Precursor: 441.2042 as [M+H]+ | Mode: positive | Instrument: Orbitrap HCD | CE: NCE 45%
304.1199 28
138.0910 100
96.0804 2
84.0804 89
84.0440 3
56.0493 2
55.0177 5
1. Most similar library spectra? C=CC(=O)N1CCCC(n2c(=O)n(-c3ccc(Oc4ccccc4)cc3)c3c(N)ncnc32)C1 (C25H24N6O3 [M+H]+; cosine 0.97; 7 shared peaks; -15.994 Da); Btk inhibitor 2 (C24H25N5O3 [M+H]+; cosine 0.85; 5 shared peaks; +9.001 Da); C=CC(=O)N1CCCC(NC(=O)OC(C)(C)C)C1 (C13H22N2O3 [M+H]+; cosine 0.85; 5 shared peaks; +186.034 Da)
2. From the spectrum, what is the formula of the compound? C25H24N6O2
3. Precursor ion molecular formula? C25H25N6O2+
4. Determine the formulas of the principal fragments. 304.1199 C17H14N5O+, 138.0910 C8H12NO+, 84.0804 C5H10N+
5. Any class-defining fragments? 84.0804 = tetrahydropyridinium (piperidine type)
6. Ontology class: Benzene and substituted derivatives / Diphenylethers
7. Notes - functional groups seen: amide; benzene ring; piperidine; pyrazole; pyrimidine
8. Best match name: Ibrutinib
9. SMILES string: C=CC(=O)N1CCCC(n2nc(-c3ccc(Oc4ccccc4)cc3)c3c(N)ncnc32)C1
